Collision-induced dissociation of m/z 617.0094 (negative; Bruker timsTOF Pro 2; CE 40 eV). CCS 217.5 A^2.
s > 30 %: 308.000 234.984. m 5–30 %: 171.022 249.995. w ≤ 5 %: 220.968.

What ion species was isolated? [2M-H]-
Formula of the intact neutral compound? C10H12ClNO6S
Identify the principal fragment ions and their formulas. 308.000 C10H11ClNO6S-; 234.984 C8H8ClO4S-; 171.022 C8H8ClO2-
Which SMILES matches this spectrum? COc1cc(OC)c(S(=O)(=O)NCC(=O)O)cc1Cl
Identity: 2-(5-chloro-2,4-dimethoxybenzenesulfonamido)acetic acid
